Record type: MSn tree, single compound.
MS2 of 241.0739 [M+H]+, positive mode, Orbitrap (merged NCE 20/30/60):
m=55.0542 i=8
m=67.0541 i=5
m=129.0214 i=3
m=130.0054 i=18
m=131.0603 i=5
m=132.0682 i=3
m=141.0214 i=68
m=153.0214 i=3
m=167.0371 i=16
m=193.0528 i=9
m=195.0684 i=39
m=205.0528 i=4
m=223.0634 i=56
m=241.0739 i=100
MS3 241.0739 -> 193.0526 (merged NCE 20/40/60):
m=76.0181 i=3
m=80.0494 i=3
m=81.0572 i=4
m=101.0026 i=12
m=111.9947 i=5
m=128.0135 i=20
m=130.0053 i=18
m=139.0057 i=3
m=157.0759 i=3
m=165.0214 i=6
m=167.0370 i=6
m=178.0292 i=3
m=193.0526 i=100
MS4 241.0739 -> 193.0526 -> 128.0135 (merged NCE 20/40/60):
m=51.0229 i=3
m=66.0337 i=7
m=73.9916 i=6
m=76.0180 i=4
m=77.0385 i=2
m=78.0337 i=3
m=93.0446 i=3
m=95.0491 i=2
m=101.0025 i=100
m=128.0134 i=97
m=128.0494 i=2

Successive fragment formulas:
C11H14ClN2O2+ -(CH4O2)-> C10H10ClN2+ -(C5H5)-> C5H5ClN2+
Question: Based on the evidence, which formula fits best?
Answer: C11H13ClN2O2
Question: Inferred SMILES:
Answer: O=C(O)C1CCN(c2ccc(Cl)cn2)CC1
